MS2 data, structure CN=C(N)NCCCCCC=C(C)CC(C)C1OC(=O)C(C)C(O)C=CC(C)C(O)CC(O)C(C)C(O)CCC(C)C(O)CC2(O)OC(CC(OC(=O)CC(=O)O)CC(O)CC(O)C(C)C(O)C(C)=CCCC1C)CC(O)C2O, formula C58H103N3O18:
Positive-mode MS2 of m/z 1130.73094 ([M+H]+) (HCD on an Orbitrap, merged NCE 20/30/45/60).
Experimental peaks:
BIG PEAKS | 374.35325
MID-SIZE PEAKS | 1130.72473 [C58H104N3O18+], 362.31708, 109.10093, 107.08518, 105.06958, 100.08674 [C4H10N3+], 95.08514, 93.06954, 81.06956, 79.05392, 67.05393
